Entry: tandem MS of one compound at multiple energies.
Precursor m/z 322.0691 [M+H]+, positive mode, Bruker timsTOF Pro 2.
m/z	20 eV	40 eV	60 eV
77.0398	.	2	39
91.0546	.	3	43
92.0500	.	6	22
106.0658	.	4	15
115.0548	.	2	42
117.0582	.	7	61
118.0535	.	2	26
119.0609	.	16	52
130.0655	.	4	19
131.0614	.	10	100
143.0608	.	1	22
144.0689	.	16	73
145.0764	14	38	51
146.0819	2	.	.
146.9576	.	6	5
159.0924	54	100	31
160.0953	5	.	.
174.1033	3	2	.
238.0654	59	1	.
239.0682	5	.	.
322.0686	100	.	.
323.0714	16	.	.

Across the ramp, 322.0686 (C14H16N3O2S2+) is the base peak at the low end and 131.0614 (C8H7N2+) at the high end.
Which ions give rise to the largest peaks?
238.0654 C10H12N3O2S+, 159.0924 C10H11N2+, 145.0764 C9H9N2+, 144.0689 C9H8N2+, 143.0608 C9H7N2+, 131.0614 C8H7N2+, 130.0655 C9H8N+, 119.0609 C7H7N2+
MolecularFormula:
C14H15N3O2S2
Proposed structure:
Cn1nc(CCNS(=O)(=O)c2cccs2)c2ccccc21
